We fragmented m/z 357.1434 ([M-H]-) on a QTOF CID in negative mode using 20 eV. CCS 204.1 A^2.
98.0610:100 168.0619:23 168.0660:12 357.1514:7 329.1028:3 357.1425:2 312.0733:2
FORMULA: C17H21F3N2O3
SMILES: Cc1cccc2c1OCCC2NC(=O)N1CCOC(C(F)(F)F)C1C
NAME: 3-methyl-N-[(4R)-8-methyl-3,4-dihydro-2H-1-benzopyran-4-yl]-2-(trifluoromethyl)morpholine-4-carboxamide
